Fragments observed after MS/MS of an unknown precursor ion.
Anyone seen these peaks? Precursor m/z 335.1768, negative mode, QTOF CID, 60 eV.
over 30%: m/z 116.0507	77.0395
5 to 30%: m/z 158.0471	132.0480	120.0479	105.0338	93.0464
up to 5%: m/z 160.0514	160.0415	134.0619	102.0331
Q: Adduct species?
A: [M-H]-
Q: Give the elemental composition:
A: C21H24N2O2
Q: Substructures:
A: amide, benzene ring
Q: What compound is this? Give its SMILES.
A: O=C(CNC(=O)c1ccccc1)NC1CCC(c2ccccc2)CC1
